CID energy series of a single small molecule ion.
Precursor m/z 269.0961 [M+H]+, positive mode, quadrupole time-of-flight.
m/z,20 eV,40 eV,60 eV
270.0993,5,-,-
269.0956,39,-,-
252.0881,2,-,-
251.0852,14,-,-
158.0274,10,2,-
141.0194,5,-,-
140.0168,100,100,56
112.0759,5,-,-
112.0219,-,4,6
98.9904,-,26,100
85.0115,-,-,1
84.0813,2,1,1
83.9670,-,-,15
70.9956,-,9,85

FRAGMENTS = 251.0852 C12H15N2O2S+, 140.0168 C6H6NOS+
FORMULA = C12H16N2O3S
SMILES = C1CC(C(=O)O)CN(C(=O)c2nc(C)sc2C)C1
